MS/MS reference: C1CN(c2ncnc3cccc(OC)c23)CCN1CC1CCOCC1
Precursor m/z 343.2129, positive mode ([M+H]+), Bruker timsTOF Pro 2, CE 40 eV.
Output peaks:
343.2135 80 [C19H27N4O2+] / 202.0980 94 [C11H12N3O+] / 187.0748 22 / 183.1498 10 [C10H19N2O+] / 175.0873 7 / 169.1346 5 [C9H17N2O+] / 161.0715 100 [C9H9N2O+] / 159.0794 6 / 146.0482 7 [C8H6N2O+] / 99.0811 11 [C6H11O+] / 97.0654 9 [C6H9O+] / 84.0687 8 [C4H8N2+]
CCS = 189.6
